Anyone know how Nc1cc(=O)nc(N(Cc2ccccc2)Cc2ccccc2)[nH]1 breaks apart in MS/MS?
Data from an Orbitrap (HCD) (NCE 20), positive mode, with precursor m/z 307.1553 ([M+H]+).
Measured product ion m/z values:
307.1553	100	C18H19N4O+
91.0537	35	C7H7+
200.0814	10	C11H10N3O+
134.0595	6
215.0924	6	C11H11N4O+
181.1007	4	C14H13+
139.0608	3	C5H7N4O+
